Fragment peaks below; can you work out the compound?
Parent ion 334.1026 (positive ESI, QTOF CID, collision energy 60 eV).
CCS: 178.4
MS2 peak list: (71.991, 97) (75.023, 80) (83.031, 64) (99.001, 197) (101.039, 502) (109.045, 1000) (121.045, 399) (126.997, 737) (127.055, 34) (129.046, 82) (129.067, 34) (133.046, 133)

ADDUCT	[M+H]+
NEUTRAL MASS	333.0947
PRECURSOR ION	C16H17FN3O2S+
FRAGMENTS	126.997 C4H3N2OS+; 121.045 C8H6F+; 109.045 C7H6F+
DIAGNOSTIC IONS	109.045 = fluorobenzyl
FORMULA	C16H16FN3O2S
RDBE	10
GROUPS	amide, benzene ring, thiazole, aryl fluoride
SMILES	CC(=O)Nc1nc(C(=O)NCC2(c3ccc(F)cc3)CC2)cs1
